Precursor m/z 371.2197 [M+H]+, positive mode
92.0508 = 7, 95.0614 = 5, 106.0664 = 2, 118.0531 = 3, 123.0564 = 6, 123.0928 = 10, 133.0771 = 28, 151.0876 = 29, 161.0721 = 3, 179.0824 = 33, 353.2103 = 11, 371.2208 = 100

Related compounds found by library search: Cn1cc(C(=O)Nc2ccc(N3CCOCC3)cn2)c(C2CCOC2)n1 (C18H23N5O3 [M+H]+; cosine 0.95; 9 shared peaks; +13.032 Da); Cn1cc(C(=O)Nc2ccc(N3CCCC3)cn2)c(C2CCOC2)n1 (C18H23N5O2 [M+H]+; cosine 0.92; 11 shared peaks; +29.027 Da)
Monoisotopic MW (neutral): 370.2117
Formulas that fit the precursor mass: C21H29F3O2 (+1.2 ppm), C19H26N6O2 (+1.9 ppm), C17H36Cl2N2O2 (-8.0 ppm); 50 CHNOPSFCl formulas within 10 ppm
Which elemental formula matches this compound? C19H26N6O2
Name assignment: 1-methyl-N-[5-(4-methylpiperazin-1-yl)pyridin-2-yl]-3-(oxolan-3-yl)-1H-pyrazole-4-carboxamide
Tentative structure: CN1CCN(c2ccc(NC(=O)c3cn(C)nc3C3CCOC3)nc2)CC1
Which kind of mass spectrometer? Bruker timsTOF Pro 2
Energy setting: 20/40/60 eV combined
CCS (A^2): 194.0
